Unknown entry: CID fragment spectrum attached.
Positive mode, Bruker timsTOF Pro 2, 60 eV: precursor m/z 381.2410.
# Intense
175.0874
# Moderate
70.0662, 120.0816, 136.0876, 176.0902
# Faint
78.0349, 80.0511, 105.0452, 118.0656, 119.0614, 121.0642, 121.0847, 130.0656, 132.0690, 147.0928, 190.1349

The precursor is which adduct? [M+H]+
Monoisotopic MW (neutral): 380.2325
Elemental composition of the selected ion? C21H29N6O+
Identify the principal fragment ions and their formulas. 175.0874 C10H11N2O+, 136.0876 C7H10N3+, 70.0662 C4H8N+
Can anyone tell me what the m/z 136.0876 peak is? C7H10N3+
Which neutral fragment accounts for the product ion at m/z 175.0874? C11H18N4
Structurally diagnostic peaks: 70.0662 = pyrrolinium (proline/pyrrolidine immonium)
Molecular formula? C21H28N6O
RDB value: 11
Moieties: amide; aniline nitrogen; pyridine; piperidine; pyrrolidine; pyrimidine
Structure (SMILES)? CCc1cc(N2CCC(NC(=O)c3ccc(N4CCCC4)nc3)CC2)ncn1
